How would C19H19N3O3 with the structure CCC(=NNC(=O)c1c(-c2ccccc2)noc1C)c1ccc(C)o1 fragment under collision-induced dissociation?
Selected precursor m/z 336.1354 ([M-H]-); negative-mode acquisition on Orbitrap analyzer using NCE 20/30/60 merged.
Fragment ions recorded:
- 41.9980 | 0.07
- 82.0295 | 0.06
- 109.0764 | 0.12
- 151.0872 | 0.29
- 158.0608 | 0.14
- 199.0506 | 0.09
- 200.0589 | 0.93
- 336.1355 | 1.00
